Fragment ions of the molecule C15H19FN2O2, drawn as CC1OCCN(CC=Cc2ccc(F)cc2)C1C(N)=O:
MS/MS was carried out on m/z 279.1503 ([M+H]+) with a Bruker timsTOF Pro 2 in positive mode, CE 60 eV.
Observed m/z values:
83.0300 7
89.0395 5
109.0456 87 C7H6F+
115.0550 100
133.0455 66 C9H6F+
135.0613 28 C9H8F+
